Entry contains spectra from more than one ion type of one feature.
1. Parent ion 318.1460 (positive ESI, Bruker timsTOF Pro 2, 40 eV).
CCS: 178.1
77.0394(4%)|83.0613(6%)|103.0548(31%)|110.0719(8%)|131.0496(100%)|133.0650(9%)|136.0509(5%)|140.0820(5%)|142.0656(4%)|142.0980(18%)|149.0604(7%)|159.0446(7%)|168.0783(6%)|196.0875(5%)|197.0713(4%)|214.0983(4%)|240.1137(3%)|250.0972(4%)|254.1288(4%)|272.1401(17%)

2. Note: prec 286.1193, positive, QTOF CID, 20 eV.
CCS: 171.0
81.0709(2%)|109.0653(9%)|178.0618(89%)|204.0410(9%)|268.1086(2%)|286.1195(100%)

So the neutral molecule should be 317.1387 from 318.1460 as [M+H]+; 317.1382 from 286.1193 as [M+H-CH3OH]+.
{"formula": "C16H19N3O4", "fragments": "from the [M+H]+ precursor, 272.1401 C15H18N3O2+, 142.0980 C6H12N3O+, 133.0650 C9H9O+, 131.0496 C9H7O+, 103.0548 C8H7+", "smiles": "COCCn1cc(NC(=O)CCc2ccccc2C(=O)O)cn1"}
